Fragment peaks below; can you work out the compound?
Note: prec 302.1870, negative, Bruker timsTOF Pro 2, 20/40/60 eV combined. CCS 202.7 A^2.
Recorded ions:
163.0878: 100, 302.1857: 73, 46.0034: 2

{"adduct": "[M-H]-", "formula": "C17H25N3O2", "smiles": "C1CCCCC1(CC(N)=O)NC(=O)c1ccc(C(C)C)nc1"}
